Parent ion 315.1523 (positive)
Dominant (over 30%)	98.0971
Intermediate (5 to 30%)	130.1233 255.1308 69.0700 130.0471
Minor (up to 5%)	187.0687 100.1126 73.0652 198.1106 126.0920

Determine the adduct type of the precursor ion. [M+H]+
Formula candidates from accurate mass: C8H20F2N8OS (+0.4 ppm), C10H24ClFN6S (-1.7 ppm), C15H20F2N2O3 (+2.6 ppm), C20H23ClO (+4.1 ppm), C18H19FN2O2 (+6.3 ppm); 39 CHNOPSFCl formulas within 10 ppm
Provide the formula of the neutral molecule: C15H20F2N2O3
Product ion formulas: 255.1308 C13H17F2N2O+; 187.0687 C8H9F2N2O+; 130.1233 C7H16NO+; 130.0471 C6H6F2N+; 98.0971 C6H12N+; 69.0700 C5H9+
What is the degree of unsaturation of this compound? 6
SMILES: COC(=O)C(NCC(=O)Nc1ccc(F)cc1F)C(C)(C)C
Instrument: Bruker timsTOF Pro 2
Which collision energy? 40 eV
CCS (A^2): 173.6
